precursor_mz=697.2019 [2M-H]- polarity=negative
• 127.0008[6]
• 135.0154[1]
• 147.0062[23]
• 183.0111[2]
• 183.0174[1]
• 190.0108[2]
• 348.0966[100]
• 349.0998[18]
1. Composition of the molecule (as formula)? C17H14F3N3O2
2. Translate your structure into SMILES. Cc1cccn2cc(CCNC(=O)c3cc(F)c(F)c(O)c3F)nc12
3. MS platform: Bruker timsTOF Pro 2
4. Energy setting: 60 eV
5. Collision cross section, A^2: 235.9
